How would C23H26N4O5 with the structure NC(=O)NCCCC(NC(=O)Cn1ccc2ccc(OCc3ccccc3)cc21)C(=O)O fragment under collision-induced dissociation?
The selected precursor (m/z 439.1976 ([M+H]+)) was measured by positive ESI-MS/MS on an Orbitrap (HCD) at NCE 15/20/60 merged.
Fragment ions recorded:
MZ;Relative;Annotation
65.0382;21;C5H5+
70.0647;47;C4H8N+
91.0538;1000;C7H7+
116.0700;31;C5H10NO2+
146.0597;207;C9H8NO+
158.0597;61;C10H8NO+
236.1068;321;C16H14NO+
422.1710;328;C23H24N3O5+
439.1979;20;C23H27N4O5+
